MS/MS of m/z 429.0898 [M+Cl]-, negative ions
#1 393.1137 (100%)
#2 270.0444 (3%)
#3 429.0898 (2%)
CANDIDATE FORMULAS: C18H20ClFN4O3 (-1.0 ppm), C16H24FO8P (+2.8 ppm), C21H18F4O3 (+3.0 ppm); 87 CHNOPSFCl formulas within 5 ppm
FORMULA: C18H20ClFN4O3
FRAGMENTS: 393.1137 C18H19ClFN4O3-
NEUTRAL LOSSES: ClH (hydrogen chloride) to 393.1137
GROUPS: lactam; urea; benzene ring; aryl fluoride; aryl chloride
SMILES: O=C(NC1CC(=O)N(C2CC2)C1)NC1CCN(c2ccc(F)c(Cl)c2)C1=O
INSTRUMENT: Orbitrap ID-X
COLLISION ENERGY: NCE 15
